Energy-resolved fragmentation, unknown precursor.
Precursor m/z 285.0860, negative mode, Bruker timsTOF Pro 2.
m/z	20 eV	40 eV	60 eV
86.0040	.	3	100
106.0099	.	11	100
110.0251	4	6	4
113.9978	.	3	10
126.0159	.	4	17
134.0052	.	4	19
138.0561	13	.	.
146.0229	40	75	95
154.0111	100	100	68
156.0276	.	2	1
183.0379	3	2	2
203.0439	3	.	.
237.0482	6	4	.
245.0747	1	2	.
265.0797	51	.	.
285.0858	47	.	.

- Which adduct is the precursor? [M-H]-
- Which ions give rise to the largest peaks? 265.0797 C13H11F2N2O2-; 154.0111 C7H2F2NO-; 146.0229 C6H3F3N-; 138.0561 C7H8NO2-; 134.0052 C7HFNO-; 126.0159 C6H2F2N-; 106.0099 C6HFN-
- Candidate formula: C13H13F3N2O2
- Proposed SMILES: O=C(CNC(=O)C1CCC1)Nc1ccc(F)c(F)c1F
- Common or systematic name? 2-(cyclobutylformamido)-N-(2,3,4-trifluorophenyl)acetamide
